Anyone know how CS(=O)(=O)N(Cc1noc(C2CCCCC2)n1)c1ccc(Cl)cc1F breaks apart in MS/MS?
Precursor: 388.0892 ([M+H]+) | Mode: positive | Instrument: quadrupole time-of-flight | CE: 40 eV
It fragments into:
83.086 18 (C6H11+),
156.001 14 (C7H4ClFN+),
157.009 100,
158.017 49 (C7H6ClFN+),
190.041 5,
199.031 5,
226.018 5 (C9H6ClFN3O+),
309.104 34
